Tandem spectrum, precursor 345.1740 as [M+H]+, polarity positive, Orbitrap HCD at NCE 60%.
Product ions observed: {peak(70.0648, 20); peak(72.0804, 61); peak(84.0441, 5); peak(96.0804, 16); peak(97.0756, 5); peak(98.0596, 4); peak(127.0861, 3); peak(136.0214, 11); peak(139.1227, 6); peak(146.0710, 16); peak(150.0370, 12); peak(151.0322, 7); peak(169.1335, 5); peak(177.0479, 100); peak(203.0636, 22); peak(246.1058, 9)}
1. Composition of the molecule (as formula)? C18H24N4OS
2. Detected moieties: lactam; tertiary amine; aniline nitrogen; benzene ring; piperazine; thiazole
3. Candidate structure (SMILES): CC(C)N1CCC(N2CCN(c3nc4ccccc4s3)CC2)C1=O
